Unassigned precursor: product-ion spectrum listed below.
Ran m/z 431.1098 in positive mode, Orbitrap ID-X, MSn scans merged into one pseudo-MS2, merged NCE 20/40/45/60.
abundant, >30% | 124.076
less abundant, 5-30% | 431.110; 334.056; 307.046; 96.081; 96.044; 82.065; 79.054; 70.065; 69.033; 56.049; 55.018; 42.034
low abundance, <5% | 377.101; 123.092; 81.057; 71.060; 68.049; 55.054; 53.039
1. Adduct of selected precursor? [M+H]+
2. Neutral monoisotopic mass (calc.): 430.1008
3. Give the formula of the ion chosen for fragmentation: C21H18ClF2N4O2+
4. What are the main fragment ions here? 124.076 C7H10NO+, 96.081 C6H10N+, 82.065 C5H8N+
5. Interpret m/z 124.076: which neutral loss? C14H8ClF2N3O
6. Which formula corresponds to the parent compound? C21H17ClF2N4O2
7. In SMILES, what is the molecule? C=CC(=O)N1CCN(c2ncnc3c(F)c(-c4c(O)cccc4F)c(Cl)cc23)CC1
